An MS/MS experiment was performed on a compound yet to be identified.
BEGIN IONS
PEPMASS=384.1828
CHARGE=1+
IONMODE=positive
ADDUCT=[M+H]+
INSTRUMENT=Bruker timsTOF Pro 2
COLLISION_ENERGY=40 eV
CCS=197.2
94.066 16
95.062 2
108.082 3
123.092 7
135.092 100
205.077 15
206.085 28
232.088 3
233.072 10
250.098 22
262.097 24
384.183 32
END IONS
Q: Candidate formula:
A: C23H21N5O
Q: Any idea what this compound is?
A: N-[(3-cyclopropyl-1-methyl-1H-pyrazol-5-yl)methyl]-2-(pyridin-4-yl)quinoline-4-carboxamide
Q: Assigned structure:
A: Cn1nc(C2CC2)cc1CNC(=O)c1cc(-c2ccncc2)nc2ccccc12
